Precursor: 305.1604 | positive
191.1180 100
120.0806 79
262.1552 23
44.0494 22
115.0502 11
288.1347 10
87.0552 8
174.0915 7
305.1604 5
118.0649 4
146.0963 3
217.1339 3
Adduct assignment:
[M+H]+
Determine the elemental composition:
C15H20N4O3
How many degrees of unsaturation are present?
8
Predicted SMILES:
Cc1ccc(N2CCC(NC(=O)C(C)NC(N)=O)C2=O)cc1
MS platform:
Orbitrap ID-X
Energy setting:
stepped or merged NCE 15/20/60
